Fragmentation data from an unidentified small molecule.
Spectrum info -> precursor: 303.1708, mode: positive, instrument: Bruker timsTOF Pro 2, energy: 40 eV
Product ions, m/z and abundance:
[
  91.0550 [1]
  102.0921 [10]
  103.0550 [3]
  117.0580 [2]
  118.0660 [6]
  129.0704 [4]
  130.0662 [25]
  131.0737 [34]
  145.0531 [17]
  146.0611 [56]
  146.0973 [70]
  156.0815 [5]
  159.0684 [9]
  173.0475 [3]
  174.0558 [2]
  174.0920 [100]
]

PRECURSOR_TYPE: [M+H]+
Which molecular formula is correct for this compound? C17H22N2O3
Structure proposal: CCOc1cccc2[nH]cc(CC(=O)N3CC(OCC)C3)c12
